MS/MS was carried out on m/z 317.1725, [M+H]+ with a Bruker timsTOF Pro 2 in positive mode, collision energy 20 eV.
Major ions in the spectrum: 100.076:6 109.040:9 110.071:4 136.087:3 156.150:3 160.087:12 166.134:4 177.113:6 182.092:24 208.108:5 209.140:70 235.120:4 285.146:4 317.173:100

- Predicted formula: C15H20N6O2
- Canonical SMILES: COC1CC(c2nc(C3CC3)n[nH]2)N(C(=O)c2c[nH]c(C)n2)C1
- Identified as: 3-cyclopropyl-5-[(2S,4R)-4-methoxy-1-(2-methyl-1H-imidazole-4-carbonyl)pyrrolidin-2-yl]-1H-1,2,4-triazole
